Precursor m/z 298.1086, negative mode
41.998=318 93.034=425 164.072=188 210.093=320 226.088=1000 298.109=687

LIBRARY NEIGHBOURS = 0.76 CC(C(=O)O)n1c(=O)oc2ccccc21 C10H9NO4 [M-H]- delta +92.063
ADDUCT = [M-H]-
NEUTRAL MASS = 299.1158
FORMULA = C17H17NO4
FRAGMENTS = 226.088 C14H12NO2-, 210.093 C14H12NO-, 164.072 C9H10NO2-, 93.034 C6H5O-, 41.998 CNO-
SMILES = CCOc1ccc(C(=O)NCc2cccc(C(=O)O)c2)cc1
INSTRUMENT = Orbitrap ID-X
COLLISION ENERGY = merged NCE 20/30/60
